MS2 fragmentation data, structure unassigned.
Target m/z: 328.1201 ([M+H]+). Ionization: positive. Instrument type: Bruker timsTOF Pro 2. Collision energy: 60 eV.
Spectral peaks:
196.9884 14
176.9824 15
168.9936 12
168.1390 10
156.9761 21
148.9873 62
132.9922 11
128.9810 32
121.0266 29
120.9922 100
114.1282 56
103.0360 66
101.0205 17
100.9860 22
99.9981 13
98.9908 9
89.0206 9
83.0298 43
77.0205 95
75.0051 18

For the [M+H]+ case the neutral comes to 328.1201 - 1.0073 = 327.1128 Da.
Taking C13H20F3NO3S from the 46 candidates at 10 ppm (+3.7 ppm error, RDBE 3).
Fragment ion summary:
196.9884 C6H4F3O2S+, loss of C7H17NO
148.9873 C5H3F2OS+, loss of C8H18FNO2
121.0266 C5H4F3+, loss of C8H17NO3S
114.1282 C7H16N+, loss of C6H5F3O3S
103.0360 C5H5F2+, loss of C8H16FNO3S
77.0205 C3H3F2+, loss of C10H18FNO3S
75.0051 C3HF2+, loss of C10H20FNO3S
Here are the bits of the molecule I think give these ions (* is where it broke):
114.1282 *N1CCCC(C)CC1
Matched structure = 3-(4-methylazepane-1-carbonyl)-4-(trifluoromethyl)-1lambda6-thiolane-1,1-dione, C13H20F3NO3S, CC1CCCN(C(=O)C2CS(=O)(=O)CC2C(F)(F)F)CC1
